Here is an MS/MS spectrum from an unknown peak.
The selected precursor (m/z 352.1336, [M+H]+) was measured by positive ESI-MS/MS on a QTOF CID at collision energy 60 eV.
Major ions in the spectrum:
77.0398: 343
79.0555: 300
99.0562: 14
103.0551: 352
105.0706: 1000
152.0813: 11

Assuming [M+H]+, what neutral mass results? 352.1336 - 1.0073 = 351.1263 Da.
Mass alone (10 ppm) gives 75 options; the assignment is C16H21N3O4S, error +3.0 ppm, RDBE 8.
Interpretation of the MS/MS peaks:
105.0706 C8H9+, loss of C8H13N3O4S
103.0551 C8H7+, loss of C8H15N3O4S
79.0555 C6H7+, loss of C10H15N3O4S
77.0398 C6H5+, loss of C10H17N3O4S; phenyl
Structural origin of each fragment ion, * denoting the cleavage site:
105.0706 *CCc1ccccc1
103.0551 *CCc1ccccc1
79.0555 *c1ccccc1
77.0398 *c1ccccc1
Output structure CCc1nnc(C2CN(S(=O)(=O)CCc3ccccc3)CCO2)o1, formula C16H21N3O4S.
